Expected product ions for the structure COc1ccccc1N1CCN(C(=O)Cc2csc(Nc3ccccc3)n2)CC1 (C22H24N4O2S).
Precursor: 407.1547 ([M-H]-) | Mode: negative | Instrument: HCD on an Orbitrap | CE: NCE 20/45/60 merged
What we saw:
above 30% of base peak: 117.0451, 177.1024 [C10H13N2O-], 407.1535 [C22H23N4O2S-]
5-30%: 215.0275 [C11H7N2OS-], 189.0483 [C10H9N2S-], 68.9798 [C3HS-], 96.9747, 107.0370, 108.0448 [C6H6NO-]
below 5%: 229.0429 [C12H9N2OS-], 134.0603 [C8H8NO-], 41.9980 [CNO-]
